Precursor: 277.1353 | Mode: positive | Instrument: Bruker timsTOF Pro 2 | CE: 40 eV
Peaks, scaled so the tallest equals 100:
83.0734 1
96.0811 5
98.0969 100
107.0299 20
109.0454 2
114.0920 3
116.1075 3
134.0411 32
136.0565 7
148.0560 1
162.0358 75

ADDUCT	[M+H]+
PRECURSOR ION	C15H18FN2O2+
FORMULA	C15H17FN2O2
RDBE	8
SMILES	CN(C(=O)c1cc2c(F)cccc2[nH]1)C1CCCC1O
